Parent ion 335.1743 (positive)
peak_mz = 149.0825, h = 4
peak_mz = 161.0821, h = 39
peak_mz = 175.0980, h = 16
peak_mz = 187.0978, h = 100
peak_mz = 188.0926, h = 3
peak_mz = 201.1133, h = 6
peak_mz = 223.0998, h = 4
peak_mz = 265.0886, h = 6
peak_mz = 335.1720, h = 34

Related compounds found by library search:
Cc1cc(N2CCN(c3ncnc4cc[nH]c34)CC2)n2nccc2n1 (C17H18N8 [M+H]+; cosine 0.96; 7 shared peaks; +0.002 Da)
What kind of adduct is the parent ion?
[M+H]+
Monoisotopic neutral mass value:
334.1681
Which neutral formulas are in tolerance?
C14H19FN8O (+1.3 ppm), C21H22N2O2 (-3.3 ppm), C14H27F4O2P (-4.4 ppm); 18 CHNOPSFCl formulas within 5 ppm
Proposed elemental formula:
C21H22N2O2
Note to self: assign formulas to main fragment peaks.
187.0978 C12H13NO+; 175.0980 C11H13NO+; 161.0821 C10H11NO+
Best-matching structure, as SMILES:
C(Oc1cc(C)ccc1C(C)C)C(=O)Nc1cccc2ncccc12
Which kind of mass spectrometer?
Orbitrap ID-X
Energy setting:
NCE 30%
